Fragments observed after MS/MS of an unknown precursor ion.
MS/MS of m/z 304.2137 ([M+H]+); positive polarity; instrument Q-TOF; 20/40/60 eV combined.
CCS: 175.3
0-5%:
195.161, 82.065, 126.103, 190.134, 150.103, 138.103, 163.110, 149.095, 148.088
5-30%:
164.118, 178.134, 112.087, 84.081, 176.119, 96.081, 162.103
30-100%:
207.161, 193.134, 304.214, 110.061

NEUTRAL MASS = 303.2059
PRECURSOR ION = C16H26N5O+
FRAGMENTS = 207.161 C11H19N4+; 193.134 C11H17N2O+; 178.134 C10H16N3+; 164.118 C9H14N3+; 110.061 C6H8NO+
DIAGNOSTIC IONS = 84.081 = tetrahydropyridinium (piperidine type)
FORMULA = C16H25N5O
RDBE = 7
GROUPS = tertiary amine, piperidine
SMILES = Cc1nc(CN2CCCCC2c2n[nH]c(C(C)C)n2)oc1C
NAME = 1-[(4,5-dimethyl-1,3-oxazol-2-yl)methyl]-2-[5-(propan-2-yl)-1H-1,2,4-triazol-3-yl]piperidine
